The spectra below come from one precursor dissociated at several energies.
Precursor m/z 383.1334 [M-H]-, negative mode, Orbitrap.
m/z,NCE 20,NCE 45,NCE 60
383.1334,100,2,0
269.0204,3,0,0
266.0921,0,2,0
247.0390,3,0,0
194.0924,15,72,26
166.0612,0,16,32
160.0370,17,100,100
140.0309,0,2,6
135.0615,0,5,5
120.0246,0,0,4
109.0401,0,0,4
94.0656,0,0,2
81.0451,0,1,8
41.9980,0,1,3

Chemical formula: C17H19F3N4O3
Putative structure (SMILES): CN1C(=O)NC2(CCN(CC(=O)Nc3ccccc3C(F)(F)F)CC2)C1=O
